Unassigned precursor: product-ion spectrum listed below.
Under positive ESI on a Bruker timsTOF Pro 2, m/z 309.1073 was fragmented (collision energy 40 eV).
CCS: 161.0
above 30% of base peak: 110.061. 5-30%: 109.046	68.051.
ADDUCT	[M+H]+
NEUTRAL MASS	308.0995
PRECURSOR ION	C15H18FN2O2S+
FRAGMENTS	109.046 C7H6F+; 68.051 C4H6N+
DIAGNOSTIC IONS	109.046 = fluorobenzyl
FORMULA	C15H17FN2O2S
RDBE	8
GROUPS	amide; thioether; benzene ring; aryl fluoride
NAME	2-{[(3,5-dimethyl-1,2-oxazol-4-yl)methyl]sulfanyl}-N-[(4-fluorophenyl)methyl]acetamide
SMILES	Cc1noc(C)c1CSCC(=O)NCc1ccc(F)cc1
